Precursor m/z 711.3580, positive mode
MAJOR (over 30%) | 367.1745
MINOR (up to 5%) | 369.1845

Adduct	[2M+Na]+
Formula	C18H24N4O3
Instrument	Bruker timsTOF Pro 2
Collision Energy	20/40/60 eV combined
Ccs	270.4
